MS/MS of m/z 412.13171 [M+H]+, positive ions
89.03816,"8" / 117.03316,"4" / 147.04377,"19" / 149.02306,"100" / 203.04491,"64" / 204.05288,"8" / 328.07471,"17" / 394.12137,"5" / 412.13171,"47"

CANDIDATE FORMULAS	C14H24ClFN5O4P (+1.4 ppm), C14H18FN9O3S (+1.7 ppm), C21H21N3O4S (-2.1 ppm), C15H20F3N3O7 (-2.2 ppm), C19H20F3N3O2S (+3.9 ppm); 92 CHNOPSFCl formulas within 5 ppm
FORMULA	C21H21N3O4S
NEUTRAL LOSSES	H2O (water) to 394.12137
GROUPS	amide, thioether, benzene ring
SMILES	CCCCC(=O)Nc1ccc(SCc2nnc(-c3ccc4c(c3)OCO4)o2)cc1
NAME	N-[4-({[5-(2H-1,3-BENZODIOXOL-5-YL)-1,3,4-OXADIAZOL-2-YL]METHYL}SULFANYL)PHENYL]PENTANAMIDE
INSTRUMENT	Orbitrap ID-X
COLLISION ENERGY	NCE 20/30/60 merged
